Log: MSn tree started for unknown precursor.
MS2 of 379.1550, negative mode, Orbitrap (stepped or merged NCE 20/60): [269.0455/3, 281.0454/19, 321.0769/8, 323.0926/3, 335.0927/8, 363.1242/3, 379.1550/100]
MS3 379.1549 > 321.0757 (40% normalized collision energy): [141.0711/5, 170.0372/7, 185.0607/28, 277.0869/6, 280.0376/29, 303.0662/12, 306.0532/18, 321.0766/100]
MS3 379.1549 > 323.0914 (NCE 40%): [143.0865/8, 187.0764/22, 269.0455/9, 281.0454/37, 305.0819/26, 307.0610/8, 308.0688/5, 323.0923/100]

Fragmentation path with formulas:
C23H23O5- -(C4H10)-> C19H13O5-
C23H23O5- -(C4H8)-> C19H15O5-
Anyone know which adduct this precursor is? [M-H]-
Assigned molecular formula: C23H24O5
Name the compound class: Benzopyrans
Biosynthetic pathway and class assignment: Shikimates and Phenylpropanoids; Xanthones
What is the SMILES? CC(C)=CCc1c(O)c(CC=C(C)C)c2oc3c(O)cccc3c(=O)c2c1O
Library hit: 8-Desoxygartanin
Reported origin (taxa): Garcinia mangostana, Garcinia nigrolineata, among others
